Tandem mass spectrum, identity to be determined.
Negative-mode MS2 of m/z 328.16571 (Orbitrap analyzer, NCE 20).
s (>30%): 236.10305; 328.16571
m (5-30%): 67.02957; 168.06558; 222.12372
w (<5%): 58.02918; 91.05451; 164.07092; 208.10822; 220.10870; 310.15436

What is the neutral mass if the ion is [M-H]-? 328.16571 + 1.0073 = 329.1730 Da.
Formula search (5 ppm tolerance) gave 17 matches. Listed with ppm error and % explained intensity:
C12H24N7O2P +0.2 ppm, 100%
C13H24ClN7O -0.3 ppm, 100%
C18H23N3O3 -2.9 ppm, 100%
Tied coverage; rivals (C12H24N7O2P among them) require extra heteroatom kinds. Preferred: C18H23N3O3, -2.9 ppm, RDBE 9.
Observed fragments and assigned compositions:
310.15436 C18H20N3O2-, loss of water (H2O)
236.10305 C11H14N3O3-, loss of toluene (C7H8)
222.12372 C11H16N3O2-, loss of C7H6O
168.06558 C8H10NO3-, loss of C10H12N2
67.02957 C3H3N2-, loss of C15H19NO3
Parts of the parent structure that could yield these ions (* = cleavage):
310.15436 *C1CC(Cn2ccnc2)CC1NC(=O)COCc1ccccc1
236.10305 *OCC(=O)NC1CC(Cn2ccnc2)CC1O
222.12372 *CC(=O)NC1CC(Cn2ccnc2)CC1O
67.02957 *n1ccnc1
Structure: O=C(COCc1ccccc1)NC1CC(Cn2ccnc2)CC1O (C18H23N3O3).
